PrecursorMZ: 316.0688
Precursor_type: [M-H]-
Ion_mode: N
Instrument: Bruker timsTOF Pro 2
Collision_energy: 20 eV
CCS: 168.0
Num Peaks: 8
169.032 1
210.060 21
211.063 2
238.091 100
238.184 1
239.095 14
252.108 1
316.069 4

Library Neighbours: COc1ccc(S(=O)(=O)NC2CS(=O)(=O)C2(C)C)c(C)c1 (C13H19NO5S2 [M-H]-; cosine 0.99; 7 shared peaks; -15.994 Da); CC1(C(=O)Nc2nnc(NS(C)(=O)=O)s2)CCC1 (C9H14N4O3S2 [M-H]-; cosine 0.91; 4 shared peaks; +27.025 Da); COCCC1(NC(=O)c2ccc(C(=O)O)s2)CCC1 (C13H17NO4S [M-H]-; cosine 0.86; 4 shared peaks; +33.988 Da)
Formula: C13H19NO4S2
Smiles: CCc1ccccc1S(=O)(=O)NC1CS(=O)(=O)C1(C)C
